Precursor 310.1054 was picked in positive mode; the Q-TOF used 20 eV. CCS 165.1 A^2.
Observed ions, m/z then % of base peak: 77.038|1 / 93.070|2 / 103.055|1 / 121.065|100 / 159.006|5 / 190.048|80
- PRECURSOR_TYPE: [M+H]+
- Predicted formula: C16H14F3NO2
- Elucidated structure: CC(c1cccc(O)c1)N(C)C(=O)c1ccc(F)c(F)c1F
